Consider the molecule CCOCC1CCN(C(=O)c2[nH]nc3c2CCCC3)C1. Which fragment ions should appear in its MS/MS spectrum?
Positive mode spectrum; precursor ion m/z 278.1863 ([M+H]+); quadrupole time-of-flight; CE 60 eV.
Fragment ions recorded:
67.0544 <6>[C5H7+] 77.0386 <17> 79.0177 <2>[C5H3O+] 80.0496 <6>[C5H6N+] 84.0810 <2>[C5H10N+] 91.0545 <7> 93.0576 <2>[C6H7N+] 94.0653 <10>[C6H8N+] 104.0498 <3>[C7H6N+] 106.0529 <2>[C6H6N2+] 121.0401 <15>[C6H5N2O+] 121.0763 <2>[C7H9N2+] 149.0716 <100>[C8H9N2O+]
